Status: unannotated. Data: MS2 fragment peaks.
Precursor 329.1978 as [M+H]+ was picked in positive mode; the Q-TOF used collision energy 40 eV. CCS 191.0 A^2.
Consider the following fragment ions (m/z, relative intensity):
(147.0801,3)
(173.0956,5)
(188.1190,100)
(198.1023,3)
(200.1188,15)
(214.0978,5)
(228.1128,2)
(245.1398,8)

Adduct [M+H]+ -> M = 329.1978 - 1.0073 = 328.1905 Da
Note: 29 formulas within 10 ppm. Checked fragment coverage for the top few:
C9H26FN8O2P +1.5 ppm, 100%
C18H24N4O2 +1.8 ppm, 100%
C16H29N2O3P -3.2 ppm, 96%
C11H21FN10O +6.5 ppm, 100%
Coverage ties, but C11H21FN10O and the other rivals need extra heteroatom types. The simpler C18H24N4O2 is right (+1.8 ppm; RDBE 9).
Sub-formulas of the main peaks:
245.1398 C13H17N4O+, loss of C5H8O
214.0978 C12H12N3O+, loss of C6H13NO
200.1188 C12H14N3+, loss of C6H11NO2
198.1023 C12H12N3+, loss of C6H13NO2
188.1190 C11H14N3+, loss of C7H11NO2
The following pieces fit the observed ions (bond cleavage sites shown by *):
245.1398 *NCC(=O)Nc1ccc2c(c1)nc(C1CC1)n2C
214.0978 *C(=O)Nc1ccc2c(c1)nc(C1CC1)n2C
188.1190 *Nc1ccc2c(c1)nc(C1CC1)n2C
Compound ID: N-{[(2-cyclopropyl-1-methyl-1H-1,3-benzodiazol-5-yl)carbamoyl]methyl}-2,2-dimethylpropanamide; molecular formula C18H24N4O2; SMILES Cn1c(C2CC2)nc2cc(NC(=O)CNC(=O)C(C)(C)C)ccc21
